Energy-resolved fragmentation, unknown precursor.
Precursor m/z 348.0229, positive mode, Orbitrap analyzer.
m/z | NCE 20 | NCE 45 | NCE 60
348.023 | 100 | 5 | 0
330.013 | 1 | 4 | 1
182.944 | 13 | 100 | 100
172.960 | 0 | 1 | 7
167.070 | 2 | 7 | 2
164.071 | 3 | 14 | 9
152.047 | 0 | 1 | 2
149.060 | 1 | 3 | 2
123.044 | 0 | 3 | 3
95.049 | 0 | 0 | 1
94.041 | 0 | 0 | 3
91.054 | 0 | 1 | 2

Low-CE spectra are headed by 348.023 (C16H15BrNO3+); high-CE spectra are headed by 182.944 (C7H4BrO+).
1. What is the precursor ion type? [M+H]+
2. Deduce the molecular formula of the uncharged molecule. C16H14BrNO3
3. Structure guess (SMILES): Cc1cc(NC(=O)c2ccc(Br)cc2)cc2c1OCCO2
